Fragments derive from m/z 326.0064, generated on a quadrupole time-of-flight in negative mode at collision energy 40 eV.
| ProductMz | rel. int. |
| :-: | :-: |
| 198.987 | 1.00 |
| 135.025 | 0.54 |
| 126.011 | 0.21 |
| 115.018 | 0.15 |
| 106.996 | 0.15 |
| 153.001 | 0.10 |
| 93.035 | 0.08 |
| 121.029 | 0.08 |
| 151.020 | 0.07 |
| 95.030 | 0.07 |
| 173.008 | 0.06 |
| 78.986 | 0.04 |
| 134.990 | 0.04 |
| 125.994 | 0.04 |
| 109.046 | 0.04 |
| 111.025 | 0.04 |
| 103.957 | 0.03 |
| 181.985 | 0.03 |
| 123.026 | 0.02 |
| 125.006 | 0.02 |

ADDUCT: [M-H]-
NEUTRAL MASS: 327.0132
FRAGMENTS: 198.987 C8H4FO3S-; 153.001 C7H5O2S-; 126.011 C6H5ClN-; 115.018 C8H3O-; 106.996 C6H3S-
FORMULA: C14H11ClFNO3S
RDBE: 9
SMILES: O=C(CS(=O)(=O)c1ccccc1F)Nc1cccc(Cl)c1
